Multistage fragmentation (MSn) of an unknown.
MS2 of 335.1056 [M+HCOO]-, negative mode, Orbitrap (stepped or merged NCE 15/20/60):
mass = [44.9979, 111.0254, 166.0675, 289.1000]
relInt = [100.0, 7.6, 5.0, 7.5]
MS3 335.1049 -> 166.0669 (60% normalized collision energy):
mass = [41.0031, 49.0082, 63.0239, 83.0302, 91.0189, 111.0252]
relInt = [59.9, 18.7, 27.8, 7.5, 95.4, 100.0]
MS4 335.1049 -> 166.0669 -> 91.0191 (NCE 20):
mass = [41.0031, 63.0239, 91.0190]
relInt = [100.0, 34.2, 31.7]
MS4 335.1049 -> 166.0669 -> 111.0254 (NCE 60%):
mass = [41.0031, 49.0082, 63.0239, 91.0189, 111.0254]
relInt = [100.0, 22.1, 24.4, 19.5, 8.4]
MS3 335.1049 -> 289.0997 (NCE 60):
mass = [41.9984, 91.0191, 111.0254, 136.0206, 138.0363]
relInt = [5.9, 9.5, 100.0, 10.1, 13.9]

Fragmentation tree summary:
C16H16FN2O5- -(C7H7NO4)-> C9H9FNO- -(C3H6FN)-> C6H3O-
C16H16FN2O5- -(C7H7NO4)-> C9H9FNO- -(C3H5N)-> C6H4FO-
C16H16FN2O5- -(CH2O2)-> C15H14FN2O3-
{"formula": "C15H15FN2O3", "smiles": "O=C(NCc1ccoc1)NC1CCOc2ccc(F)cc21"}
